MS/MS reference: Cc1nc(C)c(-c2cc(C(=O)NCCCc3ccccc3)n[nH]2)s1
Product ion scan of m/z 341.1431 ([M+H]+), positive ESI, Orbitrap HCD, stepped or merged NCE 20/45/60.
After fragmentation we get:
strong (>30%): 109.0105 206.0384 [C9H8N3OS+] 224.0489 341.1426 [C18H21N4OS+]
medium (5-30%): 150.0371
weak (<5%): 65.0385 92.0494 117.0572 149.0293 178.0322
